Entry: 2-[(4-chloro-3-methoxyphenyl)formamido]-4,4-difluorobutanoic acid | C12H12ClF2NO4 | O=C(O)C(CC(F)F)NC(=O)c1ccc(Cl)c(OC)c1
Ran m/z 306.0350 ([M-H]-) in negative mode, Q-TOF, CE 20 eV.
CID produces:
141.0117:7 207.0101:24 222.0329:50 242.0399:57 262.0457:100 306.0366:59
